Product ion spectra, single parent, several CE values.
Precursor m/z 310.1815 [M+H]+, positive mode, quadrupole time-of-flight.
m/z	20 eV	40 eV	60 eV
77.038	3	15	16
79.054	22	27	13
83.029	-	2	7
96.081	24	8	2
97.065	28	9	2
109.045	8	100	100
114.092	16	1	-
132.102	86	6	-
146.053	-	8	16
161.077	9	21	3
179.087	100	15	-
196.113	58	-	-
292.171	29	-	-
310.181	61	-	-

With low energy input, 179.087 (C11H12FO+) is the prominent product ion; with high energy input, 109.045 (C7H6F+) is.
1. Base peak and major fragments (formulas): 292.171 C17H23FNO2+, 196.113 C11H15FNO+, 179.087 C11H12FO+, 161.077 C11H10F+, 146.053 C10H7F+, 132.102 C6H14NO2+, 114.092 C6H12NO+, 109.045 C7H6F+
2. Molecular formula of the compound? C17H24FNO3
3. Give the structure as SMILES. CC(CC(=O)NC1CC(CO)(CO)C1)Cc1cccc(F)c1
